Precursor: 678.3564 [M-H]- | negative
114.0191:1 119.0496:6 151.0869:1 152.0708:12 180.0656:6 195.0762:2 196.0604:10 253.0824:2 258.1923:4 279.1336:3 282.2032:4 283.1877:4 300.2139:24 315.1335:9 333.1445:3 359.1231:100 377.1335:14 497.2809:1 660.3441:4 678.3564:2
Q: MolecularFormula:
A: C30H49N9O9
Q: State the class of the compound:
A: Organic acids and derivatives > Carboxylic acids and derivatives > Amino acids, peptides, and analogues
Q: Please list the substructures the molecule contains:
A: carboxylic acid, amide, phenol, primary amine, guanidine, benzene ring
Q: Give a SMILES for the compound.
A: C(c1ccc(O)cc1)C(NC(=O)C(NC(=O)C(CC(=O)O)NC(=O)C(CCCCN)NC(=O)C(N)CCCN=C(N)N)C(C)C)C(=O)O
Q: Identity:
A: Thymopentin
Q: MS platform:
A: Orbitrap ID-X
Q: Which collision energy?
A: 30% (normalized)
